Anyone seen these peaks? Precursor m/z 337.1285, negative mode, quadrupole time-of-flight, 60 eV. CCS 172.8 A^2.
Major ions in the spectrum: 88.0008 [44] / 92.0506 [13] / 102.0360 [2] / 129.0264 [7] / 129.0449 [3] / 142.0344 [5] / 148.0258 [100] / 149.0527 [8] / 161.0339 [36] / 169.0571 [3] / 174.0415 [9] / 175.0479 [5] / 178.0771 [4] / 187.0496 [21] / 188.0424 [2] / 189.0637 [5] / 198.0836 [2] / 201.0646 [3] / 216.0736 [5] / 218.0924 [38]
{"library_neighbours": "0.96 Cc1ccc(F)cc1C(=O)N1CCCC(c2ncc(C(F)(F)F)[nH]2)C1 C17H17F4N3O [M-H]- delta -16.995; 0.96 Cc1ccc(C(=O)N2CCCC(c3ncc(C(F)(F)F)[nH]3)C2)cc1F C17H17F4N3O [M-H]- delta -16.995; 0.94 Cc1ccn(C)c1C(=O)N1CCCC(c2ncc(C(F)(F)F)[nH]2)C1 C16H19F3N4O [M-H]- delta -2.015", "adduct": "[M-H]-", "formula": "C16H17F3N4O", "groups": "amide; pyridine; piperidine; imidazole; trifluoromethyl", "smiles": "Cc1ncccc1C(=O)N1CCCC(c2ncc(C(F)(F)F)[nH]2)C1"}
